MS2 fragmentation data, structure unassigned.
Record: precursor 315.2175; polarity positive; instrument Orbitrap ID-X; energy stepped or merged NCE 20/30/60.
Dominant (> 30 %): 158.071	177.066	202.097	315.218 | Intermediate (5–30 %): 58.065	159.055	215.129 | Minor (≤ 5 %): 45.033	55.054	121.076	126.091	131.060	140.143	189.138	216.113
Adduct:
[M+H]+
Top-ranked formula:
C18H26N4O
Give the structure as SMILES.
Cc1ccn2cc(C(=O)NCCN(C)C3CCCCC3)nc2c1
What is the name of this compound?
N-{2-[cyclohexyl(methyl)amino]ethyl}-7-methylimidazo[1,2-a]pyridine-2-carboxamide
